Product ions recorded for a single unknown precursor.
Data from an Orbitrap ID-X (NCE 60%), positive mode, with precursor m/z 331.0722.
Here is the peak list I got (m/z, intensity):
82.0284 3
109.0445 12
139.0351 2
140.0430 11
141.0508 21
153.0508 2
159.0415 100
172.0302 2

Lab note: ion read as [M+H]+, so M = 331.0722 - 1.0073 = 330.0649 Da.
Accurate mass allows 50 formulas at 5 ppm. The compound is C14H13F3N2O2S (-0.2 ppm, 8 rings plus double bonds).
Major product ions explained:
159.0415 C8H6F3+, loss of C6H8N2O2S
141.0508 C8H7F2+, loss of C6H7FN2O2S
140.0430 C8H6F2+, loss of C6H8FN2O2S
109.0445 C7H6F+, loss of C7H8F2N2O2S
Cleavage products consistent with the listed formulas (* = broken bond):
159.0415 *Cc1cccc(C(F)(F)F)c1
Annotation: Cn1c(SCc2cccc(C(F)(F)F)c2)cc(=O)n(C)c1=O, C14H13F3N2O2S
